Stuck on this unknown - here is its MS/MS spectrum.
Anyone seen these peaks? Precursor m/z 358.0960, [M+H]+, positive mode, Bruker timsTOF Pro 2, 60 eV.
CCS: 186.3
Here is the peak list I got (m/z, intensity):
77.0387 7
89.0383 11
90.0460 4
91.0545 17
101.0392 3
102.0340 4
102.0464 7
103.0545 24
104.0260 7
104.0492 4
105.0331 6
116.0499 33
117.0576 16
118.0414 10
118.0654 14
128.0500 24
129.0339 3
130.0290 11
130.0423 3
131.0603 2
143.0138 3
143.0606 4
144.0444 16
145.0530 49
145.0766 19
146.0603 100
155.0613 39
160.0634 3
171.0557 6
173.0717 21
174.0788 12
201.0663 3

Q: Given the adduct [M+H]+, what is the neutral mass? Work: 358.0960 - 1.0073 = 357.0887 Da.
formula_candidates=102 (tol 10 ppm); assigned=C18H16ClN3O3; error=+2.0 ppm; rdbe=12
Assign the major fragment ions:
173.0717 C10H9N2O+, loss of C8H8ClNO2
146.0603 C9H8NO+, loss of C9H9ClN2O2
145.0766 C9H9N2+, loss of C9H8ClNO3
116.0499 C8H6N+, loss of C10H11ClN2O3
91.0545 C7H7+, loss of C11H10ClN3O3
Putative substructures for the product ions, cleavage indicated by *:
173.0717 *Cc1nn(C)c(=O)c2ccccc12
Solution: N-(4-chloro-3-methoxyphenyl)-2-(3-methyl-4-oxo-3,4-dihydrophthalazin-1-yl)acetamide (C18H16ClN3O3), SMILES COc1cc(NC(=O)Cc2nn(C)c(=O)c3ccccc23)ccc1Cl.
